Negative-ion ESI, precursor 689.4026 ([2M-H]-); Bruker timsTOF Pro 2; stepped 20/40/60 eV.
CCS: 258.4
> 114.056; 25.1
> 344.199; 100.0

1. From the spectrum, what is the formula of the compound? C19H27N3O3
2. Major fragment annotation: 344.199 C19H26N3O3-, 114.056 C5H8NO2-
3. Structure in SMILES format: Cc1cccc(N2CCN(CCC(=O)N3CCCC3C(=O)O)CC2)c1
